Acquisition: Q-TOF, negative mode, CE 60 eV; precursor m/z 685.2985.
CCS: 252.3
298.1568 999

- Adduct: [2M-H]-
- Elemental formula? C18H21N3O4
- Assign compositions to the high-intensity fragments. 298.1568 C17H20N3O2-
- Which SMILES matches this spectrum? O=C(CC1CCCCO1)NCc1cccc(-n2ccc(C(=O)O)n2)c1
